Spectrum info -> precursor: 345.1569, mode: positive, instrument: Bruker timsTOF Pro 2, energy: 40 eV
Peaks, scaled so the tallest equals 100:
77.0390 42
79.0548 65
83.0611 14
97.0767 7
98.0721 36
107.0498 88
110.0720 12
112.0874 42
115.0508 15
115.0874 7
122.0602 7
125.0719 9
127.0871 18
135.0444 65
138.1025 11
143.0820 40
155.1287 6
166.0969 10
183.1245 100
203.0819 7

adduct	[M+H]+
formula	C17H20N4O4
rdbe	10
smiles	CCN1CCN(CCc2noc(C3CC3c3ccco3)n2)C(=O)C1=O
